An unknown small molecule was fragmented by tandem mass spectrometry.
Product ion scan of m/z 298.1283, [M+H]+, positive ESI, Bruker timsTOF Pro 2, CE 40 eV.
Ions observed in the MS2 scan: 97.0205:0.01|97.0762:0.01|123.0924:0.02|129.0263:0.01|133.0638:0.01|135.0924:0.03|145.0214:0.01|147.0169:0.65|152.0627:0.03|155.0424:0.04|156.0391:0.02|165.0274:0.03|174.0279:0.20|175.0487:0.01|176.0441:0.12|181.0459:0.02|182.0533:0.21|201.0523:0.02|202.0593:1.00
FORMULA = C13H14F3N5
SMILES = Cc1cc(C)n(C2CN(c3nccc(C(F)(F)F)n3)C2)n1
